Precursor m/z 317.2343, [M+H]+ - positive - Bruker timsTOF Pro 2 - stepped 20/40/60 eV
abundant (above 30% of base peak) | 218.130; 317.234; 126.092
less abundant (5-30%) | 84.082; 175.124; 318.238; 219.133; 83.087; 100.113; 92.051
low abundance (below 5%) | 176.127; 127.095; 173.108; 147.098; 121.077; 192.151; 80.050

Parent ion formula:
C18H29N4O+
Which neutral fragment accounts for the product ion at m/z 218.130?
C6H13N
Which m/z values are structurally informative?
84.082 = tetrahydropyridinium (piperidine type)
Which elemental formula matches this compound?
C18H28N4O
Rings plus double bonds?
7
Detected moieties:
tertiary amine; urea; pyridine; piperidine; pyrrolidine
Putative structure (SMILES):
CC1(C)CCCN1C(=O)NC1CCN(Cc2ccncc2)CC1
Annotated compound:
2,2-dimethyl-N-{1-[(pyridin-4-yl)methyl]piperidin-4-yl}pyrrolidine-1-carboxamide
